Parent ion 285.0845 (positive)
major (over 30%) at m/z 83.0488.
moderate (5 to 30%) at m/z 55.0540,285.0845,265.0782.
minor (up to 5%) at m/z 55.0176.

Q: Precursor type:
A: [M+H]+
Q: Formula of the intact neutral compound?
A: C13H11F3N2O2
Q: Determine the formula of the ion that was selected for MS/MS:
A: C13H12F3N2O2+
Q: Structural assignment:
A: CC1CC1c1nc(-c2ccccc2OC(F)(F)F)no1
Q: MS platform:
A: Orbitrap ID-X
Q: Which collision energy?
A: 20% (normalized)
